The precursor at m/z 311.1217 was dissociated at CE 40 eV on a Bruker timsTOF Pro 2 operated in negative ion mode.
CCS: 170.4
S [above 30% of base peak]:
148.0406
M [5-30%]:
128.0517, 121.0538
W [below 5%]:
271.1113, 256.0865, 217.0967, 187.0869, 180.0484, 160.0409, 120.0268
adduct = [M-H]-
formula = C15H18F2N2O3
smiles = COc1ccc(C)cc1NC(=O)C1CCCN1C(=O)C(F)F
name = 1-(2,2-difluoroacetyl)-N-(2-methoxy-5-methylphenyl)pyrrolidine-2-carboxamide
